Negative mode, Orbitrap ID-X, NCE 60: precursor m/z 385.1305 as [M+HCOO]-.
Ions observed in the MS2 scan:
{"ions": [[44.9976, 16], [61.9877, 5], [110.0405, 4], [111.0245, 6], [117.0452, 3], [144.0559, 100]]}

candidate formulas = C21H24S2 (+1.0 ppm), C12H22ClFN4O4 (+2.8 ppm), C18H17FN4O2 (-3.7 ppm); 30 CHNOPSFCl formulas within 5 ppm
formula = C18H17FN4O2
fragments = 144.0559 C8H6N3-
rdbe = 12
smiles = n1ccc(-c2cnn(CCNC(=O)COc3ccc(F)cc3)c2)cc1
name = 2-(4-fluorophenoxy)-N-{2-[4-(pyridin-4-yl)-1H-pyrazol-1-yl]ethyl}acetamide
